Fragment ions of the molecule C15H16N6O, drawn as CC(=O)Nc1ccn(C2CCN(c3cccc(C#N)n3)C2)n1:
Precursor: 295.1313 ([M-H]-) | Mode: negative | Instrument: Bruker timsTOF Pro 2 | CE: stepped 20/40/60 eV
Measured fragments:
strong (>30%): 82.041 118.042 124.052
medium (5-30%): 91.031 253.123 295.134
weak (<5%): 134.071
